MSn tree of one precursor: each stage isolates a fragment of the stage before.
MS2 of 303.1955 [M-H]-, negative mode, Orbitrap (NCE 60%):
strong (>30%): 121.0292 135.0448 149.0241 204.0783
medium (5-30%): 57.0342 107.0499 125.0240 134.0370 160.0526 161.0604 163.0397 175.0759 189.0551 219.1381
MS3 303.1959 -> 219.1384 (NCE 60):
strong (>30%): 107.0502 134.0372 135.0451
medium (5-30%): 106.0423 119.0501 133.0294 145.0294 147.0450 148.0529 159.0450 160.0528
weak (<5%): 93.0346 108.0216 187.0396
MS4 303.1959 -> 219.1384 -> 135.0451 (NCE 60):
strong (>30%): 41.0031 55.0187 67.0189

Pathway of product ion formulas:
C19H27O3- -(C5H8O)-> C14H19O2- -(C6H12)-> C8H7O2-
Which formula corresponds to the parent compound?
C19H28O3
Best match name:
Flavoglaucin
Annotated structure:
CCCCCCCc1c(O)cc(CC=C(C)C)c(O)c1C=O
